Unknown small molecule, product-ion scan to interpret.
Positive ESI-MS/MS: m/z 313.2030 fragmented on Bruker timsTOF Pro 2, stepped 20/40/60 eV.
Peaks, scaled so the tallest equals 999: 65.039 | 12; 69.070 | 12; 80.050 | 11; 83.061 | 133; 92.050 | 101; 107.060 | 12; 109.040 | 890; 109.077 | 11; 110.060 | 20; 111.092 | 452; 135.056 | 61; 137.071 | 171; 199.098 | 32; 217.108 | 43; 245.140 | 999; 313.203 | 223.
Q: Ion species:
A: [M+H]+
Q: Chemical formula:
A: C18H24N4O
Q: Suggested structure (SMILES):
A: CCn1nc(C)cc1C(=O)Nc1cccc(NC2CCCC2)c1
